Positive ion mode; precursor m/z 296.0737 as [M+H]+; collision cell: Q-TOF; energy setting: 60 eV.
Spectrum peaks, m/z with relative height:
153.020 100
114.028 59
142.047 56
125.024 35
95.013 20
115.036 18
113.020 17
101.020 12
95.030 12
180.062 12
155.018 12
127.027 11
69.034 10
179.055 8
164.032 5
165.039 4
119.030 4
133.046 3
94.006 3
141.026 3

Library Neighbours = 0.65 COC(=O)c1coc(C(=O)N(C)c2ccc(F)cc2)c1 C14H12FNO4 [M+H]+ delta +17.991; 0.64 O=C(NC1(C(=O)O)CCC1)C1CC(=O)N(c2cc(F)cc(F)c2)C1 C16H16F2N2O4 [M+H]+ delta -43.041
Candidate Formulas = C9H14F5NO2S (-0.4 ppm), C17H13NO2S (-0.9 ppm), C14H11F2NO4 (+2.7 ppm), C11H16Cl2FN3O (+3.3 ppm), C8H13F4NO6 (-5.0 ppm); 46 CHNOPSFCl formulas within 10 ppm
Formula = C14H11F2NO4
Fragments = 153.020 C7H5O4+, 142.047 C7H6F2N+, 115.036 C6H5F2+, 114.028 C6H4F2+, 113.020 C6H3F2+
Smiles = COC(=O)c1ccc(C(=O)N(C)c2ccc(F)c(F)c2)o1
